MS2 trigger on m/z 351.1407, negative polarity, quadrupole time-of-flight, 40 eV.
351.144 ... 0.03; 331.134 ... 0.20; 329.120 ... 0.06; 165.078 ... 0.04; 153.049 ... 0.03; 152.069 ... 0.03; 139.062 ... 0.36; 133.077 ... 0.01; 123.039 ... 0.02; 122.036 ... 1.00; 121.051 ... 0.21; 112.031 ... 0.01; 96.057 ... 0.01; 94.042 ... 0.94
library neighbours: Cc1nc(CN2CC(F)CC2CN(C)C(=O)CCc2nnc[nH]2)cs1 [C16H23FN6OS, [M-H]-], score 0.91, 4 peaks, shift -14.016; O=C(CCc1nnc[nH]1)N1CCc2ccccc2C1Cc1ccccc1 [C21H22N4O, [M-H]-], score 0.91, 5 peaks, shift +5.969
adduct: [M-H]-
neutral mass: 352.1482
formula: C15H21FN6OS
precursor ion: C15H20FN6OS-
neutral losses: FH (hydrogen fluoride) to 331.134
groups: amide, tertiary amine, pyrrolidine, thiazole
smiles: Cc1nc(CN2CC(F)CC2CNC(=O)CCc2nnc[nH]2)cs1
